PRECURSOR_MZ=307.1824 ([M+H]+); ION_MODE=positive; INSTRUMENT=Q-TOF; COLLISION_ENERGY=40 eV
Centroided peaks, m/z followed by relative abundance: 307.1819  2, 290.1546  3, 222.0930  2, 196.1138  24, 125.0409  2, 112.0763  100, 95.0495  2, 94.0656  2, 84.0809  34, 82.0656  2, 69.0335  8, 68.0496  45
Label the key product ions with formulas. 112.0763 C6H10NO+; 84.0809 C5H10N+; 68.0496 C4H6N+. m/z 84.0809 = C5H10N+. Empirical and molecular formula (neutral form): C17H23FN2O2. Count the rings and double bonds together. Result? 7. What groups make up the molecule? amide, secondary amine, benzene ring, piperidine, pyrrolidine, aryl fluoride. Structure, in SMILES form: O=C(CC1CCNC1)N1CCC(Oc2cccc(F)c2)CC1.
